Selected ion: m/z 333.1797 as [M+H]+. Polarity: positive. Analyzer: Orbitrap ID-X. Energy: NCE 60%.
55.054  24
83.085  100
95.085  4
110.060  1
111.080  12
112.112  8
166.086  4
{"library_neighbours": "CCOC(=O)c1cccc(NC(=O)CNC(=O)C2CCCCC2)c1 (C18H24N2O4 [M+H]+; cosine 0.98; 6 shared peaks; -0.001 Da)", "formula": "C18H24N2O4", "fragments": "166.086 C9H12NO2+, 112.112 C7H14N+, 111.080 C7H11O+, 83.085 C6H11+, 55.054 C4H7+", "groups": "ester; amide; methoxy; benzene ring", "smiles": "COC(=O)c1ccc(NC(=O)CNC(=O)C2CCCCC2)c(C)c1"}
